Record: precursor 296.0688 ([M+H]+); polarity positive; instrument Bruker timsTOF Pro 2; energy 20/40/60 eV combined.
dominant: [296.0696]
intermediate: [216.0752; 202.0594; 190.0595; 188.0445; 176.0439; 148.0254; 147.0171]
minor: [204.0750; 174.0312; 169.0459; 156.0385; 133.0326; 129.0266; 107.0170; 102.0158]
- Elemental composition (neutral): C10H12F3N3O2S
- Enter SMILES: O=S1(=O)CCCN(c2nccc(C(F)(F)F)n2)CC1
